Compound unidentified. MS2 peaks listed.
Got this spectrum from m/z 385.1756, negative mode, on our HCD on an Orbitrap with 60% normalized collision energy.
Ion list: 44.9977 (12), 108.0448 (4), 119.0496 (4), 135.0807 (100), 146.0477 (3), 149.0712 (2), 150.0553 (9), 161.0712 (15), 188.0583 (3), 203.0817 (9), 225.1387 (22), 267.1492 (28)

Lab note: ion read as [M+HCOO]-, so M = 385.1756 - 44.9982 = 340.1774 Da.
Formula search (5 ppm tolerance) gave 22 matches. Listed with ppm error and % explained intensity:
C13H21FN8O2 +0.7 ppm, 100%
C14H25N6O2P -0.8 ppm, 100%
C20H24N2O3 -3.8 ppm, 100%
C16H20N8O +4.1 ppm, 100%
Although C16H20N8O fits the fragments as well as C20H24N2O3 does, the formula is C20H24N2O3 (-3.8 ppm, RDBE 10).
Fragments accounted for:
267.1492 C17H19N2O-, loss of C4H6O4
203.0817 C11H11N2O2-, loss of C10H14O3
161.0712 C9H9N2O-, loss of C12H16O4
135.0807 C9H11O-, loss of C12H14N2O4
119.0496 C8H7O-, loss of C13H18N2O4
Assign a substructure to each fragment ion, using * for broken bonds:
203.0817 *C(C)C(=O)Nc1cccc(NC(C)=O)c1
161.0712 *Nc1cccc(NC(=O)C(*)C)c1
135.0807 *Oc1ccc(C(C)C)cc1
Answer: N-[3-(acetylamino)phenyl]-2-(4-isopropylphenoxy)propanamide; C20H24N2O3; CC(=O)Nc1cccc(NC(=O)C(C)Oc2ccc(C(C)C)cc2)c1
